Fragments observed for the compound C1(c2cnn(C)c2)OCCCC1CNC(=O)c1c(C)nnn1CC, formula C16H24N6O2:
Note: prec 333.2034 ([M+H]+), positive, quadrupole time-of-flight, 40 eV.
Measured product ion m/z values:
83.061 , 7
94.066 , 10
95.061 , 46
97.066 , 22
107.074 , 5
108.081 , 16
109.077 , 7
110.036 , 19
118.066 , 5
120.068 , 8
121.077 , 11
133.077 , 5
135.092 , 100
138.067 , 40
139.062 , 7
149.108 , 10
161.108 , 16
167.094 , 23
167.118 , 95
179.118 , 29
CCS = 179.0
